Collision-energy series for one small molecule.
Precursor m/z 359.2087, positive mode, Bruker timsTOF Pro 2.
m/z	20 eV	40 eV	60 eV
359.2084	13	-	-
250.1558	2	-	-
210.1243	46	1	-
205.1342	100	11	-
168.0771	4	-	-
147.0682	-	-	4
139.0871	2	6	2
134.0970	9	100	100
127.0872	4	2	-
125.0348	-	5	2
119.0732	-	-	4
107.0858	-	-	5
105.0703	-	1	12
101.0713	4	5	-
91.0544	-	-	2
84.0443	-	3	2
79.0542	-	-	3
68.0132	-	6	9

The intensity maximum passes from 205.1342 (C12H17N2O+) at low energy to 134.0970 (C9H12N+) at high energy.
- How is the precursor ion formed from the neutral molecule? [M+H]+
- Fragmentation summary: 210.1243 C10H16N3O2+; 205.1342 C12H17N2O+; 134.0970 C9H12N+; 105.0703 C8H9+
- What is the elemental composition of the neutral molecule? C19H26N4O3
- Inferred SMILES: Cc1cccc(NC(=O)CN(C)CC(=O)Nc2cc(C(C)C)no2)c1C
- Identify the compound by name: 2-({[(2,3-dimethylphenyl)carbamoyl]methyl}(methyl)amino)-N-[3-(propan-2-yl)-1,2-oxazol-5-yl]acetamide
